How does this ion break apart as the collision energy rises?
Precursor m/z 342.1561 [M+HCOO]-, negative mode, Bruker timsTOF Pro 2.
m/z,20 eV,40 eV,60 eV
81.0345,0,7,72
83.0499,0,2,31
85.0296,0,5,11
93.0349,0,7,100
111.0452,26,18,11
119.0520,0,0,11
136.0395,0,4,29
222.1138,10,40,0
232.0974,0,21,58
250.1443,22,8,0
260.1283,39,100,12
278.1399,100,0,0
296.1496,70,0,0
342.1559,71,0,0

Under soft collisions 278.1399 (C15H20NO4-) leads; under hard collisions 93.0349 (C6H5O-) leads.
FRAGMENTS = 296.1496 C15H22NO5-; 278.1399 C15H20NO4-; 260.1283 C15H18NO3-; 250.1443 C14H20NO3-; 222.1138 C12H16NO3-; 119.0520 C8H7O-; 111.0452 C6H7O2-; 93.0349 C6H5O-
FORMULA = C15H23NO5
SMILES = C1C(NC(=O)C2=CC(O)C(O)C(O)C2)CCOC12CCC2
